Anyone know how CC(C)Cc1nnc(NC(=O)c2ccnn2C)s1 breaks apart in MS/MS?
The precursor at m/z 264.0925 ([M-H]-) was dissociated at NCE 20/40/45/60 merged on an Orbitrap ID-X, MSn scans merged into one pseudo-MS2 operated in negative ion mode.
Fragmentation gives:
- strong [over 30%]: 54.0348 / 149.0467 / 264.0923
- medium [5 to 30%]: 81.0457
- weak [up to 5%]: 41.9983
